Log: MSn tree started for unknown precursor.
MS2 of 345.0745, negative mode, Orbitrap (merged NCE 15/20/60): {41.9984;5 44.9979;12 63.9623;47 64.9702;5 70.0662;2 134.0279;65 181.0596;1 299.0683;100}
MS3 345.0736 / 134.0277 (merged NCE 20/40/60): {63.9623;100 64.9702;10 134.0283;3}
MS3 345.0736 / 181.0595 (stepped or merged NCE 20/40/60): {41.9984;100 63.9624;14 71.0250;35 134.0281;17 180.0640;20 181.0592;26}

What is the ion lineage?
C11H16F3N2O5S-, minus C7H8F3NO3 gives C4H8NO2S-
C11H16F3N2O5S-, minus C5H8O4S gives C6H8F3N2O-
{"adduct": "[M+HCOO]-", "formula": "C10H15F3N2O3S", "smiles": "O=C(NCC1(C(F)(F)F)CC1)N1CCS(=O)(=O)CC1"}
